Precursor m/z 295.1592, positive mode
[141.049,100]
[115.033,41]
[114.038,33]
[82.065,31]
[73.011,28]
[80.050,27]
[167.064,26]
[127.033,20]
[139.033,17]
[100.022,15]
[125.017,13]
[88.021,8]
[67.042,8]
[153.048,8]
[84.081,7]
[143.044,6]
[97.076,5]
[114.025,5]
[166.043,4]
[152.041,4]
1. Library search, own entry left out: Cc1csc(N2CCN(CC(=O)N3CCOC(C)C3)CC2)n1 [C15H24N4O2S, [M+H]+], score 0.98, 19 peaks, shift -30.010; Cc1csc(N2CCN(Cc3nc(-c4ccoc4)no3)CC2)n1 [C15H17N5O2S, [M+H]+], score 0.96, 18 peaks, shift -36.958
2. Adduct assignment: [M+H]+
3. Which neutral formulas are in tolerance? C14H22N4OS (+1.7 ppm), C12H24FN2O3P (+3.6 ppm), C11H20F6N2 (-3.9 ppm), C19H19FN2 (-4.4 ppm), C16H23ClN2O (+6.9 ppm); 20 CHNOPSFCl formulas within 10 ppm
4. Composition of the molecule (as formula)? C14H22N4OS
5. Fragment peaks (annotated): 167.064 C8H11N2S+; 141.049 C6H9N2S+; 139.033 C6H7N2S+; 127.033 C5H7N2S+; 115.033 C4H7N2S+; 100.022 C4H6NS+; 82.065 C5H8N+; 80.050 C5H6N+
6. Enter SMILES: Cc1csc(N2CCN(CC(=O)N3CCCC3)CC2)n1
7. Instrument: Bruker timsTOF Pro 2
8. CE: 60 eV
9. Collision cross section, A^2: 171.2
